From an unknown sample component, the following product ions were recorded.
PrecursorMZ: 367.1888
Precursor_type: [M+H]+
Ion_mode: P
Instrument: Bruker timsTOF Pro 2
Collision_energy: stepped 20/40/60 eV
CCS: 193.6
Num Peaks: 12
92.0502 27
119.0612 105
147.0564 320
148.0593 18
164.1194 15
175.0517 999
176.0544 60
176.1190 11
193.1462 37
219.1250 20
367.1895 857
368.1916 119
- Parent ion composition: C19H23N6O2+
- Assign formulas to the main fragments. 193.1462 C10H17N4+, 175.0517 C9H7N2O2+, 147.0564 C8H7N2O+, 119.0612 C7H7N2+
- Ion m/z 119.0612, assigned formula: C7H7N2+
- MolecularFormula: C19H22N6O2
- Which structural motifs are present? amide; benzene ring; piperidine; imidazole
- Deduced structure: Cn1c(=O)[nH]c2cc(C(=O)N3CCCC(c4nnc5n4CCC5)C3)ccc21
